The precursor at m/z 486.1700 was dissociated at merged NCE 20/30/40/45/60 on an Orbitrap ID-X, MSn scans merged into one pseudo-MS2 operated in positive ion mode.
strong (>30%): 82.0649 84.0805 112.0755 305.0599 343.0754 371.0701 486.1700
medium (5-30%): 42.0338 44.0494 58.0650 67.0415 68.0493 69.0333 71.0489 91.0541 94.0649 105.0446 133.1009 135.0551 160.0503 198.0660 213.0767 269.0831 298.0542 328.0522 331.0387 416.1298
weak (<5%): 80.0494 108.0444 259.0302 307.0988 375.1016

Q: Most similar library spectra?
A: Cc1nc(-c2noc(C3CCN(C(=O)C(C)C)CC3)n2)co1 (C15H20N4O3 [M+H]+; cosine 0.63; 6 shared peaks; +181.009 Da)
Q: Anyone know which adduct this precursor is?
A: [M+H]+
Q: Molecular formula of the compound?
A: C24H25ClFN5O3
Q: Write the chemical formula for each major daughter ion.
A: 371.0701 C18H13ClFN4O2+; 343.0754 C17H13ClFN4O+; 305.0599 C14H11ClFN4O+; 112.0755 C6H10NO+; 94.0649 C6H8N+; 84.0805 C5H10N+; 82.0649 C5H8N+; 58.0650 C3H8N+
Q: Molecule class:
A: Diazanaphthalenes / Benzodiazines
Q: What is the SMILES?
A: CN(C)CC=CC(=O)Nc1cc2c(Nc3ccc(F)c(Cl)c3)ncnc2cc1OC1CCOC1
Q: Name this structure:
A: Afatinib
